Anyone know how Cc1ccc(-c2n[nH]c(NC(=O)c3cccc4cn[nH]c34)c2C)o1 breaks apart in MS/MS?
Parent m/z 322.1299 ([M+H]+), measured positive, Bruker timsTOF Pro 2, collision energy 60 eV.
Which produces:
# mass	RA
63.0228	0.02
77.0384	0.02
90.0341	1.00
117.0452	0.90
131.0611	0.04
134.0602	0.02
145.0404	0.48
Ion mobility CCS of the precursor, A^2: 175.1
